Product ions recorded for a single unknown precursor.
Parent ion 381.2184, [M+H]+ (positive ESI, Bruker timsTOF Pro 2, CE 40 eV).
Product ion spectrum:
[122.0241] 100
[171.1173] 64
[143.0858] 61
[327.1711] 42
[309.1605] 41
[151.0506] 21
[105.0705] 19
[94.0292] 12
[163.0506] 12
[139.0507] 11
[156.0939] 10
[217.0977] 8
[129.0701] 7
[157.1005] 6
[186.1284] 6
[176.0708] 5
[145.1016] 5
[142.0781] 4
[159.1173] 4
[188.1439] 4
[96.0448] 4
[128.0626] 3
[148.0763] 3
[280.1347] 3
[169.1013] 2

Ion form [M+H]+; neutral M computed as 381.2184 - 1.0073 = 380.2111.
Exam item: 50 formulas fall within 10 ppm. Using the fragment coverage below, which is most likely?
C23H28N2O3 +3.0 ppm, 99%
C18H29ClN6O +5.2 ppm, 99%
C17H29N6O2P +5.7 ppm, 99%
Parsimony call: C23H28N2O3 (+3.0 ppm, RDBE 11) beats C18H29ClN6O, which covers the fragments equally but needs more heteroatom kinds.
Diagnostic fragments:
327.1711 C19H23N2O3+, loss of C4H6
309.1605 C19H21N2O2+, loss of C4H8O
171.1173 C13H15+, loss of C10H14N2O3
151.0506 C7H7N2O2+, loss of C16H22O
143.0858 C11H11+, loss of C12H18N2O3
122.0241 C6H4NO2+, loss of C17H25NO
105.0705 C8H9+, loss of C15H20N2O3
Possible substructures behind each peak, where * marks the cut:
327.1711 *Oc1cc(C(=O)N2CCC(O)(Cc3ccc(C)cc3)CC2)ccn1
309.1605 *c1cc(C(=O)N2CCC(O)(Cc3ccc(C)cc3)CC2)ccn1
122.0241 *Oc1cc(C(*)=O)ccn1
105.0705 *Cc1ccc(C)cc1
Candidate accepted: Cc1ccc(CC2(O)CCN(C(=O)c3ccnc(OC4CCC4)c3)CC2)cc1, C23H28N2O3.
